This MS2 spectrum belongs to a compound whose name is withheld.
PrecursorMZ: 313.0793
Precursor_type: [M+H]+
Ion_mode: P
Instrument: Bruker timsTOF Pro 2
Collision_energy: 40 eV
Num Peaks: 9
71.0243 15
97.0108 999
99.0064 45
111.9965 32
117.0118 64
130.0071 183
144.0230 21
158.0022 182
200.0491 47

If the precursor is [M+H]+, then M = 313.0793 - 1.0073 = 312.0720 Da.
Elemental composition C12H16N4O2S2 (+1.8 ppm, RDBE 7), picked from 72 formulas within 10 ppm.
Fragment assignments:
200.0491 C7H10N3O2S+, loss of C5H7NS
158.0022 C4H4N3O2S+, loss of C8H13NS
130.0071 C3H4N3OS+, loss of C9H13NOS
111.9965 C3H2N3S+, loss of C9H15NO2S
97.0108 C5H5S+, loss of C7H12N4O2S
Parts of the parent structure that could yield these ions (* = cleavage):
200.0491 *C(=O)CSc1nnc(O)n1CCC
158.0022 *C(=O)CSc1nnc(O)n1*
97.0108 *Cc1cccs1
The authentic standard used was 2-[(5-hydroxy-4-propyl-4H-1,2,4-triazol-3-yl)sulfanyl]-N-[(thiophen-2-yl)methyl]acetamide, C12H16N4O2S2, SMILES c1(CNC(=O)CSc2nnc(O)n2CCC)cccs1.
